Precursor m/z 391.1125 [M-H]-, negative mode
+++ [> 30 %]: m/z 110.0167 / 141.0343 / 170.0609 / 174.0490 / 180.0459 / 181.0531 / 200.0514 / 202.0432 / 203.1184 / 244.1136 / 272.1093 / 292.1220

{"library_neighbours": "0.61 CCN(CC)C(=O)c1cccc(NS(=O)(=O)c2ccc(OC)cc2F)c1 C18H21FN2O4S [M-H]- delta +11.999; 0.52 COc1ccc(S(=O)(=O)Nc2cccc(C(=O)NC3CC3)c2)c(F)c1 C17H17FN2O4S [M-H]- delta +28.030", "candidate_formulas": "C16H26Cl2N4OS (-1.7 ppm), C19H21FN2O4S (-2.1 ppm), C12H21FN8O2S2 (-3.9 ppm), C17H26ClFN2OS2 (+9.9 ppm); 164 CHNOPSFCl formulas within 10 ppm", "formula": "C19H21FN2O4S", "groups": "amide, methoxy, aniline nitrogen, sulfonamide, benzene ring, piperidine, aryl fluoride", "smiles": "COc1ccc(S(=O)(=O)Nc2cccc(C(=O)N3CCCCC3)c2)c(F)c1", "instrument": "Bruker timsTOF Pro 2", "collision_energy": "60 eV", "ccs": "191.1"}
